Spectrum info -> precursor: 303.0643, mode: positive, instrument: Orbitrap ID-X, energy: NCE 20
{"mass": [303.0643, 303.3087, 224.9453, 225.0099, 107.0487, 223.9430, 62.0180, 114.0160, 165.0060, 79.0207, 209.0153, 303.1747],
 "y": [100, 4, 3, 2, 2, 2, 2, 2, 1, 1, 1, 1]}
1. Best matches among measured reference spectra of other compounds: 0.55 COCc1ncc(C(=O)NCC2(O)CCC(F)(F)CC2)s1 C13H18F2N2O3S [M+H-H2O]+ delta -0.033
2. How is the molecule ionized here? [M+H]+
3. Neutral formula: C14H11ClN4O2
4. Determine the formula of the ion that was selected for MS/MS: C14H12ClN4O2+
5. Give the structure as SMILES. Cn1c(=O)c2nc(Cl)c(-c3ccccc3)nc2n(C)c1=O
